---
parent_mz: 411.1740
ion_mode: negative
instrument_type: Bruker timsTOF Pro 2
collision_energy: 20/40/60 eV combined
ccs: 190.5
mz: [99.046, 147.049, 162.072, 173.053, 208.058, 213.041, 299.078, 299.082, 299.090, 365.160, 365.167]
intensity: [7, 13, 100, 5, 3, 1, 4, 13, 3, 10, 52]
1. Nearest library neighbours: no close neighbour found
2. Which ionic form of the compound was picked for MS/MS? [M+HCOO]-
3. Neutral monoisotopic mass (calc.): 366.1755
4. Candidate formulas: C19H24F2N2O3 (+0.8 ppm), C17H32ClO4P (+8.5 ppm), C18H26N2O6 (-9.0 ppm); 59 CHNOPSFCl formulas within 10 ppm
5. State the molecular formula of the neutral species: C19H24F2N2O3
6. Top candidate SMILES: CC1OCCC12CN(C(=O)NCC1(c3ccc(F)cc3F)CC1)CCO2
